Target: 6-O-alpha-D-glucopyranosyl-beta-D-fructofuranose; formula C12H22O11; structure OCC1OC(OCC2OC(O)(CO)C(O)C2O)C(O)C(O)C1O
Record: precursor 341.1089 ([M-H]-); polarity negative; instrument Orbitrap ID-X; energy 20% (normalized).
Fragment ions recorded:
moderate, 5-30%: 113.0245 [C5H5O3-]
intense, 30-100%: 59.0137 [C2H3O2-], 71.0137 [C3H3O2-], 89.0243 [C3H5O3-], 101.0244 [C4H5O3-], 119.0350 [C4H7O4-], 179.0564 [C6H11O6-], 221.0671 [C8H13O7-]
